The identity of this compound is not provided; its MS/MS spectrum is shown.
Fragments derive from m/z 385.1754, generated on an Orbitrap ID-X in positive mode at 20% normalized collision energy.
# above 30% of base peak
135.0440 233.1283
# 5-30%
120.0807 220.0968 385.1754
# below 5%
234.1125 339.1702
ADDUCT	[M+H]+
NEUTRAL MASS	384.1685
PRECURSOR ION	C21H25N2O5+
FRAGMENTS	339.1702 C20H23N2O3+, 234.1125 C13H16NO3+, 233.1283 C13H17N2O2+, 220.0968 C12H14NO3+, 135.0440 C8H7O2+, 120.0807 C8H10N+
NEUTRAL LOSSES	CH2O2 (formic acid (or H2O + CO)) to 339.1702
DIAGNOSTIC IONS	135.0440 = methylenedioxybenzyl or methoxybenzoyl, 120.0807 = phenylalanine immonium
FORMULA	C21H24N2O5
RDBE	11
GROUPS	carboxylic acid; amide; methoxy; benzene ring
SMILES	COc1ccc(C(=O)NCCCC(=O)NC(Cc2ccccc2)C(=O)O)cc1
